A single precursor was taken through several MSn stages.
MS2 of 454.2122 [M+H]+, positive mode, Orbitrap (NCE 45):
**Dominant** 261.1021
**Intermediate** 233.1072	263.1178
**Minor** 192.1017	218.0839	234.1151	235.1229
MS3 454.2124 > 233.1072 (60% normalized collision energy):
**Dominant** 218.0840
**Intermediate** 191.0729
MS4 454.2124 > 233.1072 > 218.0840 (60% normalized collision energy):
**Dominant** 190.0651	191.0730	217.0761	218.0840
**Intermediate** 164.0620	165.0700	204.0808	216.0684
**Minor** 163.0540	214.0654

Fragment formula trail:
C28H28N3O3+ -(C12H15NO3)-> C16H13N2+ -(CH3)-> C15H10N2+
Molecular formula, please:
C28H27N3O3
Tentative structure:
C(=O)(C=Cc1c(-c2ccccc2)n(C)c2ncccc12)N1CCc2cc(OC)c(OC)cc2C1
Compound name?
SIS3 free base
